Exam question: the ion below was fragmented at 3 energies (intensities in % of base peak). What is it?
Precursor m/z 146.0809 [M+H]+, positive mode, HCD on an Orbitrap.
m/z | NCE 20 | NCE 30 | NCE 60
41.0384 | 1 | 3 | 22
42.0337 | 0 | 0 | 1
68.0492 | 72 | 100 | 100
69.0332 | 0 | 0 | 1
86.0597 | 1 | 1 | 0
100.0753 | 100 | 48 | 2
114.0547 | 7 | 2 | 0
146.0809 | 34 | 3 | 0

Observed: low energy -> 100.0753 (C5H10NO+) base peak; high energy -> 68.0492 (C4H6N+) base peak.
FRAGMENTS	100.0753 C5H10NO+; 68.0492 C4H6N+; 41.0384 C3H5+
FORMULA	C6H11NO3
SMILES	COC1CNC(C(=O)O)C1
NAME	(2s,4r)-4-methoxyproline
